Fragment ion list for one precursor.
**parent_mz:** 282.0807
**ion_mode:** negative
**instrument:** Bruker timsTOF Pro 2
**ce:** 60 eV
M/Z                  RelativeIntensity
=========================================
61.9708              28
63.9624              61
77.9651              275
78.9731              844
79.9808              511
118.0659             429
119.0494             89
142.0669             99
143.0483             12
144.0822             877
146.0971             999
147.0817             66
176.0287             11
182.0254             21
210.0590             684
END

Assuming [M-H]-, what neutral mass results? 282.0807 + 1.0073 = 283.0880 Da.
At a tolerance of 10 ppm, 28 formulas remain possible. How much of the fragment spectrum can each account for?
C13H17NO4S +0.5 ppm, 99%
C12H15FN3O2P -2.2 ppm, 93%
C7H18N5O3PS +4.2 ppm, 100%
Result: C13H17NO4S (+0.5 ppm, RDBE 6). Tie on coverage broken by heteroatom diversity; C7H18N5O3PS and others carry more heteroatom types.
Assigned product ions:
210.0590 C10H12NO2S-, loss of C3H4O2
79.9808 H2NO2S-, loss of C13H14O2
78.9731 HNO2S-, loss of C13H15O2
77.9651 NO2S-, loss of C13H16O2
63.9624 O2S-, loss of C13H16NO2
Each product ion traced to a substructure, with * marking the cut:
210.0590 *NS(=O)(=O)c1ccc2c(c1)CCCC2
79.9808 *NS(*)(=O)=O
78.9731 *NS(*)(=O)=O
77.9651 *NS(*)(=O)=O
The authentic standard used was 3-(5,6,7,8-tetrahydronaphthalene-2-sulfonamido)propanoic acid, C13H17NO4S, SMILES O=C(O)CCNS(=O)(=O)c1ccc2c(c1)CCCC2.
